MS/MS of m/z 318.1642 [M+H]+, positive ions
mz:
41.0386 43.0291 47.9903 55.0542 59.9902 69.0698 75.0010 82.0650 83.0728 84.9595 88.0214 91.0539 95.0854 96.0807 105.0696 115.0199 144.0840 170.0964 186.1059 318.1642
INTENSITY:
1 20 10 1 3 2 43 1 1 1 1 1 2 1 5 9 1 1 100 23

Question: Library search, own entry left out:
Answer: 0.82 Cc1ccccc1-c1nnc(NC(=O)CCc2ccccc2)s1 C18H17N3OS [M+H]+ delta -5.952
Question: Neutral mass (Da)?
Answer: 317.1562
Question: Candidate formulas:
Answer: C9H25ClFN7S (+1.4 ppm), C11H22F3N3O4 (+2.2 ppm), C17H23N3OS (+2.3 ppm), C14H21F6N (-2.8 ppm), C15H28NO2PS (-2.9 ppm); 15 CHNOPSFCl formulas within 5 ppm
Question: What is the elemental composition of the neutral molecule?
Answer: C17H23N3OS
Question: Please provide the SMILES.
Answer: CCCCCCc1nnc(NC(=O)CCc2ccccc2)s1
Question: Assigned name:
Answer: N-(5-hexyl-1,3,4-thiadiazol-2-yl)-3-phenylpropanamide
Question: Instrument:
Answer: Orbitrap ID-X, MSn scans merged into one pseudo-MS2
Question: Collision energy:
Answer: NCE 20/30/40/60 merged
